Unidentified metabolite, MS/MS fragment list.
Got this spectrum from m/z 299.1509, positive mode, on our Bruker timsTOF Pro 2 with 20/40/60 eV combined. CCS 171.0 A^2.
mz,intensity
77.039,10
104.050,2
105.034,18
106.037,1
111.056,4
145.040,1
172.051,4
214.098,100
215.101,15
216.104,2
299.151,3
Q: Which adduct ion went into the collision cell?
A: [M+H]+
Q: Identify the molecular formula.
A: C16H18N4O2
Q: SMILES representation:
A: O=C(NC1CC1)C1CCCN1c1noc(-c2ccccc2)n1
